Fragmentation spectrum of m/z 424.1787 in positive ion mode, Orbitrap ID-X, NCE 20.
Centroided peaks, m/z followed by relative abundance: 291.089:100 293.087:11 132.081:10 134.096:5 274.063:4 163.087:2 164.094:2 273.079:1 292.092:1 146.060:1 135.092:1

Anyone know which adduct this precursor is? [M+H]+. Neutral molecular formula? C24H26ClN3O2. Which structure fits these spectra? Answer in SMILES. Cn1cccc1C(CNC(=O)COc1ccc(Cl)cc1)N1CCc2ccccc2C1.
